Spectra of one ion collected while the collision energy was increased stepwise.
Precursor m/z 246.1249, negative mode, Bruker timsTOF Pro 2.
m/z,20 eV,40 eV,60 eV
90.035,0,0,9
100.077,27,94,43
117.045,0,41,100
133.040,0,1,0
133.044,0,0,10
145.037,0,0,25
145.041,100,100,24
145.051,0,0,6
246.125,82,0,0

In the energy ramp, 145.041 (C8H5N2O-) starts as the base peak and 117.045 (C7H5N2-) ends as it.
{"adduct": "[M-H]-", "fragments": "145.041 C8H5N2O-, 117.045 C7H5N2-, 100.077 C5H10NO-", "formula": "C13H17N3O2", "smiles": "CC(C)(C)C(=O)NCc1ccc2[nH]c(=O)[nH]c2c1"}
